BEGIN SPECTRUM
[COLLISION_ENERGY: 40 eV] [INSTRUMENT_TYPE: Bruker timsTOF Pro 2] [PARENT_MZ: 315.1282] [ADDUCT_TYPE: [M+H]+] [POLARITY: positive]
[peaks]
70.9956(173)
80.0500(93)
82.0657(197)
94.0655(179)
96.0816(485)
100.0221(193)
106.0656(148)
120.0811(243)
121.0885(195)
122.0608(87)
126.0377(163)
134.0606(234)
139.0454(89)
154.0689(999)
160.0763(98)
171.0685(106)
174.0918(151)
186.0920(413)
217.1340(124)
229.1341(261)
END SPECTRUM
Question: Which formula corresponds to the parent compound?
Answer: C16H18N4OS
Question: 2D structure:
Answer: Cc1cccc2nc(C3CCN(Cc4cnns4)CC3)oc12
